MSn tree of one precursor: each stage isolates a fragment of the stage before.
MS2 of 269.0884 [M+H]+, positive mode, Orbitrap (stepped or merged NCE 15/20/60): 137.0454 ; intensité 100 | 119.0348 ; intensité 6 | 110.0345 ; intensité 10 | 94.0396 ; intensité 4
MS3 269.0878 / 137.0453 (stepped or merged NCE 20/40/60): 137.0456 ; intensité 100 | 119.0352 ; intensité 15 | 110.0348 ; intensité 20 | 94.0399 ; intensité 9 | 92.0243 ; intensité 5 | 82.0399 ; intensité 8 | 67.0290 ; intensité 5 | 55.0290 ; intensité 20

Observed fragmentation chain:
C10H13N4O5+, minus C5H8O4 gives C5H5N4O+
formula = C10H12N4O5
class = Purine nucleosides
smiles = O=c1nc[nH]c2c1ncn2C1OC(CO)C(O)C1O
name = inosine
